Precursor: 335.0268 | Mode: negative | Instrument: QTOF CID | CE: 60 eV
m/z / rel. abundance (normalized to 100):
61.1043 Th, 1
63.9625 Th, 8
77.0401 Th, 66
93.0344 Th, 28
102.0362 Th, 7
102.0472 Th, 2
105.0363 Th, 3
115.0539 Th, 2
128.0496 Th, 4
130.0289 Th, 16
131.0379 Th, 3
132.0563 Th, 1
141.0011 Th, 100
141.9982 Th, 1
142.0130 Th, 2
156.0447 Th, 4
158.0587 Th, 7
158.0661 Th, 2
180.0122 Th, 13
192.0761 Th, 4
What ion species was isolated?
[M-H]-
What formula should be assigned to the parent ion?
C15H12ClN2O3S-
Main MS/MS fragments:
180.0122 C8H6NO2S-; 141.0011 C6H5O2S-; 130.0289 C8H4NO-; 128.0496 C9H6N-; 102.0362 C7H4N-; 77.0401 C6H5-; 63.9625 O2S-
Top-ranked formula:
C15H13ClN2O3S
Annotation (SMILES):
c1(Cl)cnccc1C(=O)NC1CCS(=O)(=O)c2ccccc21
